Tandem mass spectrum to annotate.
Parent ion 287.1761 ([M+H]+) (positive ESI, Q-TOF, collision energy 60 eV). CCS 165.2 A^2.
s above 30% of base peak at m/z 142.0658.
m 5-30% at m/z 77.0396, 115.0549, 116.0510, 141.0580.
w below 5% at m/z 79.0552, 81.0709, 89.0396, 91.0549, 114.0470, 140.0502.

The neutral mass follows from [M+H]+ as 287.1761 - 1.0073 = 286.1688 Da.
The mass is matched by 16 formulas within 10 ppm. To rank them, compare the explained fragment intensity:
C17H22N2O2 +2.4 ppm, 84%
C8H24FN6O2P +2.0 ppm, 76%
C7H20F2N8O2 +3.8 ppm, 57%
C10H19FN8O +7.8 ppm, 22%
The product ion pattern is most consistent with C17H22N2O2 (mass error +2.4 ppm, RDBE 8).
Reading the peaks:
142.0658 C10H8N+, loss of C7H15NO2
141.0580 C10H7N+, loss of C7H16NO2
91.0549 C7H7+, loss of C10H16N2O2; benzyl/tropylium
81.0709 C6H9+, loss of C11H14N2O2
79.0552 C6H7+, loss of C11H16N2O2
77.0396 C6H5+, loss of C11H18N2O2; phenyl
Proposed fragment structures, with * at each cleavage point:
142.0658 *Cc1cccc2cccnc12
141.0580 *Cc1cccc2cccnc12
Taken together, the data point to 2-(4-{[(quinolin-8-yl)methyl]amino}oxan-4-yl)ethan-1-ol (C17H22N2O2; c1ccc2cccc(CNC3(CCO)CCOCC3)c2n1).
